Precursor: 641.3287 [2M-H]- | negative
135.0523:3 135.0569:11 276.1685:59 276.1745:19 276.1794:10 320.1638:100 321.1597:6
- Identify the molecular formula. C16H23N3O4
- Structure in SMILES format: C(=O)(OC1CCCC1)N1CCCC(c2cc(C(=O)O)n(C)n2)C1
- Known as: 3-{1-[(cyclopentyloxy)carbonyl]piperidin-3-yl}-1-methyl-1H-pyrazole-5-carboxylic acid
- Which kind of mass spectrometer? Bruker timsTOF Pro 2
- Collision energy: 40 eV
- Collision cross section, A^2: 257.6
